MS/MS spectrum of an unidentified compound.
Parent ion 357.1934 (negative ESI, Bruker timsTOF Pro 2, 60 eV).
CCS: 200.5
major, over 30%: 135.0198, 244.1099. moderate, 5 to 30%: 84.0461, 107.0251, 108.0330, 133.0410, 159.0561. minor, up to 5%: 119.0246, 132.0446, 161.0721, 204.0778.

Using [M-H]-, the arithmetic 357.1934 + 1.0073 gives 358.2007 Da for M.
We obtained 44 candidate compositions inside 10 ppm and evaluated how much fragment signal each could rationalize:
C19H26N4O3 +0.5 ppm, 100%
C16H27FN4O4 -2.7 ppm, 90%
C14H27ClN8O +2.9 ppm, 91%
C12H23FN10O2 +4.8 ppm, 100%
Result: C19H26N4O3 (+0.5 ppm, RDBE 9). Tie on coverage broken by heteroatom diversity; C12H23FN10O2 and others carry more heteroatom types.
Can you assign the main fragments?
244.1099 C13H14N3O2-, loss of C6H11NO
159.0561 C9H7N2O-, loss of C10H18N2O2
135.0198 C6H3N2O2-, loss of C13H22N2O
107.0251 C5H3N2O-, loss of C14H22N2O2
84.0461 C4H6NO-, loss of C15H19N3O2
Matched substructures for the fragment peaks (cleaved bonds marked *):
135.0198 *Oc1ccc(NC(*)=O)cn1
107.0251 *Nc1ccc(O*)nc1
84.0461 *N1CCCC1=O
Which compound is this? N-[6-(cyclopentyloxy)pyridin-3-yl]-2-oxo-[1,3'-bipyrrolidine]-1'-carboxamide, C19H26N4O3, SMILES O=C(Nc1ccc(OC2CCCC2)nc1)N1CCC(N2CCCC2=O)C1.
